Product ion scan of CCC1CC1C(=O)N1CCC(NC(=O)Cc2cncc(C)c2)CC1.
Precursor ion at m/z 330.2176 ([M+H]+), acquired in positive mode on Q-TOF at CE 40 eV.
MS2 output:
(69.0699,6) (82.0652,5) (84.0808,74) (97.0653,34) (101.1077,23) (106.0657,13) (133.0762,9) (134.0605,79) (151.0871,70) (217.1338,10) (234.1606,100)
CCS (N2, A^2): 180.6
